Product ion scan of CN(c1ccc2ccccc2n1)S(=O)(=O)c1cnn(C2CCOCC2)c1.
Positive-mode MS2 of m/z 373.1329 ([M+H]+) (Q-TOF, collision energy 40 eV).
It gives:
1) 128.050[7]
2) 129.058[64]
3) 130.066[84]
4) 130.992[4]
5) 157.077[33]
6) 158.085[100]
7) 215.049[5]
8) 373.134[3]
